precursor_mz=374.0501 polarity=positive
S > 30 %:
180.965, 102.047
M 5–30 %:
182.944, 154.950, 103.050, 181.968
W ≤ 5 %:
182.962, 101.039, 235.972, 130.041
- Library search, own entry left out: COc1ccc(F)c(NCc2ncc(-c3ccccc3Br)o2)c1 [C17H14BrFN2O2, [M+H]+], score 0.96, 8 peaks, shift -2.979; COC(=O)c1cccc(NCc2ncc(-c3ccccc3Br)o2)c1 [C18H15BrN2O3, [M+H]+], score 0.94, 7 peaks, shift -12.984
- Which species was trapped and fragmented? [M+H]+
- What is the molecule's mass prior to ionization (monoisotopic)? 373.0426
- What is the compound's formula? C17H16BrN3O2
- Key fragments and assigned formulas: 154.950 C6H4Br+
- Suggested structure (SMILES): OC1CCc2cnn(Cc3ncc(-c4cccc(Br)c4)o3)c2C1
- MS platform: Bruker timsTOF Pro 2
- Collision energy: 60 eV
- Collision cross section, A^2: 187.4
